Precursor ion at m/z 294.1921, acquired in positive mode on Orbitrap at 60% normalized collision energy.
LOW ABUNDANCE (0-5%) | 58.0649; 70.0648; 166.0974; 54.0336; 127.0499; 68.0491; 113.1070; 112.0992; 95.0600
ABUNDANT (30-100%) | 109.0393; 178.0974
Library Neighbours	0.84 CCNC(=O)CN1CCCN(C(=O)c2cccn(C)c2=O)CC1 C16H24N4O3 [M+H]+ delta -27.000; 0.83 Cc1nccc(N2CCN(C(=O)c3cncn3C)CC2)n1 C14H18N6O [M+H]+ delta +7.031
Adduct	[M+H]+
Formula	C14H23N5O2
Fragments	178.0974 C9H12N3O+; 109.0393 C5H5N2O+; 58.0649 C3H8N+
Smiles	CCNC(=O)CN1CCCN(C(=O)c2ccnn2C)CC1
